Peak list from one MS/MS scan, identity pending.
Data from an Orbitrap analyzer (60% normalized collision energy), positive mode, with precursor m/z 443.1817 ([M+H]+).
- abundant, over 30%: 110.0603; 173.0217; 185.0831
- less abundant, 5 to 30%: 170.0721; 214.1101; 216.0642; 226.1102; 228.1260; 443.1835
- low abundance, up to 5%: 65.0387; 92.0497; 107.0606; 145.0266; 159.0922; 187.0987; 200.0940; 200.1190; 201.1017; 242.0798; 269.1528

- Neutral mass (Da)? 442.1729
- Elemental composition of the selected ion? C22H22F3N6O+
- Annotate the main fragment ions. 242.0798 C12H11F3NO+; 216.0642 C10H9F3NO+; 173.0217 C8H4F3O+; 92.0497 C6H6N+
- Assign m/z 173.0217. C8H4F3O+
- Name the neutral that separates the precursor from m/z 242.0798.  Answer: C10H11N5
- Proposed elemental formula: C22H21F3N6O
- Anyone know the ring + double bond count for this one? 14
- Moieties: amide, aniline nitrogen, benzene ring, pyridine, piperazine, trifluoromethyl
- Tentative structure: Cc1cccc(Nc2ccc(N3CCN(C(=O)c4cccc(C(F)(F)F)c4)CC3)nn2)n1
